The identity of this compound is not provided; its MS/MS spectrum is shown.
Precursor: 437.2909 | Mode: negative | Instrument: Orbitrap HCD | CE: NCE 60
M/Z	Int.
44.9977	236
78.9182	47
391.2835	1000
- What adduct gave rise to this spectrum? [M+HCOO]-
- Determine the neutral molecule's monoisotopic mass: 392.2927
- Assign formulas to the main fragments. 391.2835 C24H39O4-, 44.9977 CHO2-
- Give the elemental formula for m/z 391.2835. C24H39O4-
- Neutral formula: C24H40O4
- DBE: 5
- Substructure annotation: carboxylic acid; alcohol; steroid-type tetracycle
- Translate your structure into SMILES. CC(CCC(=O)O)C1CCC2C3C(O)CC4CC(O)CCC4(C)C3CCC12C
